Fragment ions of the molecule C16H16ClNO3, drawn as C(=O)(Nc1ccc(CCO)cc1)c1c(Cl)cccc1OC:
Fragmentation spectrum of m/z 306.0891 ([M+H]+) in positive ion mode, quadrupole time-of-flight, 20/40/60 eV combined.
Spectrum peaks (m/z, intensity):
[75.023, 4] [C6H3+]|[77.039, 5] [C6H5+]|[111.000, 8] [C6H4Cl+]|[125.987, 25] [C6H3ClO+]|[138.996, 3] [C7H4ClO+]|[153.982, 14] [C7H3ClO2+]
[169.006, 100] [C8H6ClO2+]|[288.079, 3] [C16H15ClNO2+]|[306.090, 17] [C16H17ClNO3+]
